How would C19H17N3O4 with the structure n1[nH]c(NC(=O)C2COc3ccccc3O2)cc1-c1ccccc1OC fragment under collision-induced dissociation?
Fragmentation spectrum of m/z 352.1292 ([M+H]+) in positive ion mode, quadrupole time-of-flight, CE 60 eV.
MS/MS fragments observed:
strong (>30%): 175.075 211.075 226.098 [C13H12N3O+]
medium (5-30%): 102.047 [C8H6+] 130.042 135.045 [C8H7O2+] 146.062 [C9H8NO+] 190.099 [C10H12N3O+]
CCS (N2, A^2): 186.7
